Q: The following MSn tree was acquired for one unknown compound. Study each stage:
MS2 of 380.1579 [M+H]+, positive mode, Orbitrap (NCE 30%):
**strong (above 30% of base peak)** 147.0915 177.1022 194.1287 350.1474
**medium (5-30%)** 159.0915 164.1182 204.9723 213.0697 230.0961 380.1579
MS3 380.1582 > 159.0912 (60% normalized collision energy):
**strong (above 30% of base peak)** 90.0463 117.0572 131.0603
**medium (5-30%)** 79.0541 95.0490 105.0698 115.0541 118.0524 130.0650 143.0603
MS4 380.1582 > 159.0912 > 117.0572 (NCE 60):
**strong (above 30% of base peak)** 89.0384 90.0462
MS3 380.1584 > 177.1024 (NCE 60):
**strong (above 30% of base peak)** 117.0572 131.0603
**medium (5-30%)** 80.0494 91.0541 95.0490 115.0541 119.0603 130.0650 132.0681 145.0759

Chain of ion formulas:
C19H21F3N3O2+ -(C9H10F3NO2)-> C10H11N2+ -(C2H4N)-> C8H7N+
C19H21F3N3O2+ -(C9H8F3NO)-> C10H13N2O+
- Deduce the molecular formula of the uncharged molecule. C19H20F3N3O2
- Which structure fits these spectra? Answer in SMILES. c1cc(CC(=O)N2CCc3[nH]cnc3C23CCOCC3)ccc1C(F)(F)F
